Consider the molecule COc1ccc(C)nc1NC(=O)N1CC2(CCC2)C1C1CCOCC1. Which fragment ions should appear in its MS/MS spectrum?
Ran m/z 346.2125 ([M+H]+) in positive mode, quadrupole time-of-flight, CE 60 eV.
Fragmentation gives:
major, >30% | 92.050; 124.063; 150.043; 165.066
moderate, 5-30% | 79.054; 91.054; 95.060; 139.087
